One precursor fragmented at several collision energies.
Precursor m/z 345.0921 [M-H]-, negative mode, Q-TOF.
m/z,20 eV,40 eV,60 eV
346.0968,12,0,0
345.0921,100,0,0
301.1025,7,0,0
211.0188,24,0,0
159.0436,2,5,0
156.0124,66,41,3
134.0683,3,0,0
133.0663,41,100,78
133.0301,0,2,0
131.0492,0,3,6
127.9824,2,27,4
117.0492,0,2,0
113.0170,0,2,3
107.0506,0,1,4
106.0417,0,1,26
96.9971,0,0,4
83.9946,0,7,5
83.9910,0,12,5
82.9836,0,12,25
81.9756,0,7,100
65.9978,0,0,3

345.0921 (C17H17N2O4S-) is most intense at low collision energy but is overtaken by 81.9756 (C3NS-) at high collision energy.
Q: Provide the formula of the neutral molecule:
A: C17H18N2O4S
Q: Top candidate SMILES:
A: s1cc(C(=O)OCC)nc1CNC(=O)C1CCOc2ccccc21
Q: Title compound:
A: ethyl 2-{[(3,4-dihydro-2H-1-benzopyran-4-yl)formamido]methyl}-1,3-thiazole-4-carboxylate
